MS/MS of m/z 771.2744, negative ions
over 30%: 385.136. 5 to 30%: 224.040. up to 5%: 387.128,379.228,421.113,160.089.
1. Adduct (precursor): [2M-H]-
2. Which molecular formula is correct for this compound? C19H22N4O3S
3. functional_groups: amide, sulfone, benzene ring, pyridine, pyrazole
4. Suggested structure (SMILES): c1cc(C(C)NC(=O)c2cc(C)nc3c2c(C)nn3C)ccc1S(C)(=O)=O
5. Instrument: Bruker timsTOF Pro 2
6. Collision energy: stepped 20/40/60 eV
7. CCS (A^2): 265.6
